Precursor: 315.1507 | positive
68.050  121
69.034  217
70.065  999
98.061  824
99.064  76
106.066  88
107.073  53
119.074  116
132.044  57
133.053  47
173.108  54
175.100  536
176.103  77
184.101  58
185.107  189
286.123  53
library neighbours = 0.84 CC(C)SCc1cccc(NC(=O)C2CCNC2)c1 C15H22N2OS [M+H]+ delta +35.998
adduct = [M+H]+
formula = C18H19FN2O2
fragments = 185.107 C12H13N2+, 175.100 C11H13NO+, 98.061 C5H8NO+, 70.065 C4H8N+, 69.034 C4H5O+
smiles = O=C(Nc1cccc(COc2cccc(F)c2)c1)C1CCNC1
instrument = Bruker timsTOF Pro 2
collision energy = 40 eV
ccs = 172.7
